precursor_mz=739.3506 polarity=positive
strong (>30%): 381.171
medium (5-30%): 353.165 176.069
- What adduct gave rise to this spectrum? [2M+Na]+
- Candidate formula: C19H23FN4O2
- Instrument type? Bruker timsTOF Pro 2
- Collision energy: 60 eV
- CCS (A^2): 274.9
